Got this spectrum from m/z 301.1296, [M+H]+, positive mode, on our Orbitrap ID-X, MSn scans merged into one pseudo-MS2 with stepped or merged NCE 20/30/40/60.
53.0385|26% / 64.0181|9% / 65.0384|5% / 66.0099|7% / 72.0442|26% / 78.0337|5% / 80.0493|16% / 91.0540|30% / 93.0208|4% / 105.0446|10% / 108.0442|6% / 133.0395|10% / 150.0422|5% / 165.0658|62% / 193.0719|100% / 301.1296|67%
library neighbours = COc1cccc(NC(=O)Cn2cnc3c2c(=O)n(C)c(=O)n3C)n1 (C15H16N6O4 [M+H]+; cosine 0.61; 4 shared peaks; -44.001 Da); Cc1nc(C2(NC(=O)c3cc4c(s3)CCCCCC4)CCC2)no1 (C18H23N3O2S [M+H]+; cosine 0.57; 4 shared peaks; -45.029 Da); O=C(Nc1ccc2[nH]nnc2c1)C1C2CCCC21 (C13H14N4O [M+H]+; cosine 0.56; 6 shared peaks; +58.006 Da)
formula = C15H16N4O3
smiles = COc1nc(OC)c2c(COCc3ccccc3)[nH]nc2n1
